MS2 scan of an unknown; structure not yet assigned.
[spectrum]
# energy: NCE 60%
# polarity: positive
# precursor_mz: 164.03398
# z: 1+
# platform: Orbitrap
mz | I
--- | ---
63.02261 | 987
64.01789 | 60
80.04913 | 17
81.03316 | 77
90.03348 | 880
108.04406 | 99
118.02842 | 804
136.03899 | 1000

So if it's [M+H]+, the molecule itself is 164.03398 - 1.0073 = 163.0267 Da.
5 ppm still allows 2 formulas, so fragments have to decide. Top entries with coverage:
C6H7F2NS -0.1 ppm, 27%
C8H5NO3 -1.5 ppm, 100%
m/z 136.03899 fits C7H6NO2+ from C8H5NO3 but has no sub-formula in C6H7F2NS.
C8H5NO3 accounts for the largest share of fragment intensity and is selected (-1.5 ppm, RDBE 7).
Peak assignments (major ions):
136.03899 C7H6NO2+, loss of carbon monoxide (CO)
118.02842 C7H4NO+, loss of formic acid (or H2O + CO) (CH2O2)
90.03348 C6H4N+, loss of C2H2O3
Assigned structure O=C(O)c1nccc2occc12; molecular formula C8H5NO3.
